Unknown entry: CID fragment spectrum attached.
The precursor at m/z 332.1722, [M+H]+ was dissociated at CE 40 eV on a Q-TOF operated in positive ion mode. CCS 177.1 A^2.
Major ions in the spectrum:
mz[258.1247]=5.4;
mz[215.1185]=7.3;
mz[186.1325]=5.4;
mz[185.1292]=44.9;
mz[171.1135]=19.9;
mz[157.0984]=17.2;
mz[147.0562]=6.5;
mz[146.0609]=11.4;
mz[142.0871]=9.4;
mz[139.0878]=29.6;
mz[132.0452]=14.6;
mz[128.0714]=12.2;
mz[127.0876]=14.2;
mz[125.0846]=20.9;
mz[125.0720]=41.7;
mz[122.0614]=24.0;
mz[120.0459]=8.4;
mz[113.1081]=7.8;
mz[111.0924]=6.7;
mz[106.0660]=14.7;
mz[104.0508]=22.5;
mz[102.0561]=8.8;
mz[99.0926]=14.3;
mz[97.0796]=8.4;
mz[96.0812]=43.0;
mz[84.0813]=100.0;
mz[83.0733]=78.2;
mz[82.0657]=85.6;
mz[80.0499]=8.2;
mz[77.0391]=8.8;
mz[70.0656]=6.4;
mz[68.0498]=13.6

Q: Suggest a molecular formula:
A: C16H21N5O3
Q: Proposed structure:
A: CCOC(=O)NC1CCCN(C(=O)Cn2nnc3ccccc32)C1
